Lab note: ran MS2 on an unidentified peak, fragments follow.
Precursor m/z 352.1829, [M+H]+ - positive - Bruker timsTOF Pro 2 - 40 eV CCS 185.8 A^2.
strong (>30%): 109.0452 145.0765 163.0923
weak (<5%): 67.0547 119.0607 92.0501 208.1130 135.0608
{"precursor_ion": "C21H23FN3O+", "fragments": "163.0923 C11H12F+; 145.0765 C9H9N2+; 109.0452 C7H6F+", "diagnostic_ions": "109.0452 = fluorobenzyl", "formula": "C21H22FN3O", "smiles": "CC(NC(=O)C1(c2ccc(F)cc2)CCCC1)c1nc2ccccc2[nH]1", "name": "N-[(1S)-1-(1H-1,3-benzodiazol-2-yl)ethyl]-1-(4-fluorophenyl)cyclopentane-1-carboxamide"}
